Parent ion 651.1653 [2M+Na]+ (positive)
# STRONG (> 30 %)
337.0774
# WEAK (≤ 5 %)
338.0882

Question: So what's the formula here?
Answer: C14H13F3N2O3
Question: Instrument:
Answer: Bruker timsTOF Pro 2
Question: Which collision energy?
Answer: 40 eV
Question: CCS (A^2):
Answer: 232.3
